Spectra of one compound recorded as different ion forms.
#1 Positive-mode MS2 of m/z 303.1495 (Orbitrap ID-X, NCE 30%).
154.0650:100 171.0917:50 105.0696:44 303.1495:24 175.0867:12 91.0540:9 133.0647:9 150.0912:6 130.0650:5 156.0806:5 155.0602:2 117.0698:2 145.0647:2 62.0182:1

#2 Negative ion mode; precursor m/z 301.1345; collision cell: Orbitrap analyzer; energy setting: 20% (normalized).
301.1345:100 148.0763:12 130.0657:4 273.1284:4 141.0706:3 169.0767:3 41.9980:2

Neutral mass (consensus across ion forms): 302.1422 from 303.1495 as [M+H]+, 302.1418 from 301.1345 as [M-H]-
1. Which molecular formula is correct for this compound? C20H18N2O
2. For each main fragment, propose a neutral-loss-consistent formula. from the [M+H]+ precursor, 175.0867 C10H11N2O+, 171.0917 C11H11N2+, 154.0650 C11H8N+, 105.0696 C8H9+, 91.0540 C7H7+
3. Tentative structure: O=C(CCc1ccccc1)NN=Cc1cccc2ccccc12
